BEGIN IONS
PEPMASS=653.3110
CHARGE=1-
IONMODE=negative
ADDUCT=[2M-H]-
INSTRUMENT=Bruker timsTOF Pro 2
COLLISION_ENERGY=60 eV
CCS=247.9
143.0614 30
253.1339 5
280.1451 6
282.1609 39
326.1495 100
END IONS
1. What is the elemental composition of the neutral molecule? C18H21N3O3
2. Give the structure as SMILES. O=C(O)CCC1CCCN(C(=O)c2ccc(-n3cccn3)cc2)C1
